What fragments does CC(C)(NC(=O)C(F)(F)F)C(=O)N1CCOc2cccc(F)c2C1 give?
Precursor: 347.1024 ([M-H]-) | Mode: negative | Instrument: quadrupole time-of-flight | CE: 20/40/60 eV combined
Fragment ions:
223.0703,100 153.0670,45 166.0671,4 68.9964,4 138.0430,3 110.0612,3 111.0565,2
CCS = 167.6
